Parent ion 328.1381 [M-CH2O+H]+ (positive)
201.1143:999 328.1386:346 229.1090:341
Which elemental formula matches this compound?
C20H23NO3S
Exercise: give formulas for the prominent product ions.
201.1143 C13H15NO+
SMILES:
C1(CO)(CN(Cc2ccccc2)C(=O)c2cc3c(s2)CCOC3)CC1
Identified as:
N-benzyl-N-{[1-(hydroxymethyl)cyclopropyl]methyl}-4H,6H,7H-thieno[3,2-c]pyran-2-carboxamide
Instrument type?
Bruker timsTOF Pro 2
CE:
20 eV
Collision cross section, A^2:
170.3
